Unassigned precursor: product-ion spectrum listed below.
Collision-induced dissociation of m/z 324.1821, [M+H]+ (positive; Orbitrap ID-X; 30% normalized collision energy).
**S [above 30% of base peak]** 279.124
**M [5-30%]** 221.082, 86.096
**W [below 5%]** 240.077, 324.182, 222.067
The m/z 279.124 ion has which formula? C16H15N4O+
Neutral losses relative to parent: C2H7N (dimethylamine or ethylamine) to 279.124
Provide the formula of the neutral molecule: C18H21N5O
Note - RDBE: 11
Candidate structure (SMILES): c1cc(-c2nc3c(C(=O)NC(C)CN(C)C)cccc3[nH]2)ccn1
